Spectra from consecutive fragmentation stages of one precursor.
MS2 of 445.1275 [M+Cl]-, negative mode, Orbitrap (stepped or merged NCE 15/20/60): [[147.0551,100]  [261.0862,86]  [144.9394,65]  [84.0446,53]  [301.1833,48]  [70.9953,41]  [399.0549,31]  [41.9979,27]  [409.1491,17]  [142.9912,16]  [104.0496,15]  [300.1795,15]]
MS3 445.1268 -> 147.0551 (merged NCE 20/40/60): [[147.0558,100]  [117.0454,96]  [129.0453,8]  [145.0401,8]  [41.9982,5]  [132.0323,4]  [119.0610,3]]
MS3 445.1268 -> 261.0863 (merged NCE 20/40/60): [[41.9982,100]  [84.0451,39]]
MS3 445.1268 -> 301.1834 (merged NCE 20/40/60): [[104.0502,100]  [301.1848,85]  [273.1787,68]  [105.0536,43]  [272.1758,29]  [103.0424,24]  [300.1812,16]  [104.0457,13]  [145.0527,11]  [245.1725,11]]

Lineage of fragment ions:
C21H22ClN4O5- -(C8H9ClN2O)-> C13H13N2O4-
1. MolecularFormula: C21H22N4O5
2. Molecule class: Carboxylic acids and derivatives / Amino acids, peptides, and analogues
3. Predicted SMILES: O=C(CCCNC(=O)N1CC(=O)Nc2ccccc21)NCc1ccc2c(c1)OCO2
